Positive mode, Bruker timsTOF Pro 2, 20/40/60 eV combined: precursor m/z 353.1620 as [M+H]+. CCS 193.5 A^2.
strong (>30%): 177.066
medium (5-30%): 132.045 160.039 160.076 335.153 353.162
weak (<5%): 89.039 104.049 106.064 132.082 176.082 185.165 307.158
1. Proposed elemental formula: C19H20N4O3
2. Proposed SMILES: N(Cc1ccc(C(=O)NC2CCN(c3ccccc3)C2=O)cc1)C(N)=O
